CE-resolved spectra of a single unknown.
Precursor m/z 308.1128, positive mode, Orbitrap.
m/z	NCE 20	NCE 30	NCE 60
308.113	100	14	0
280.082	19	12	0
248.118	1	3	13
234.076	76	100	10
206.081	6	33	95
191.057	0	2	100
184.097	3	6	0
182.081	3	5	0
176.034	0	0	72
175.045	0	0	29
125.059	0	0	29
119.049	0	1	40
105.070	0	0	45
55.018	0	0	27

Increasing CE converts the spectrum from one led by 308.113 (C15H18NO6+) to one led by 191.057 (C10H9NO3+).
Adduct: [M+H]+
Fragments: 280.082 C13H14NO6+, 234.076 C12H12NO4+, 206.081 C11H12NO3+, 191.057 C10H9NO3+, 125.059 C7H9O2+, 119.049 C8H7O+, 55.018 C3H3O+
Formula: C15H17NO6
Smiles: CCOC(=O)c1cc(-c2c(OC)cc(OC)cc2OC)no1
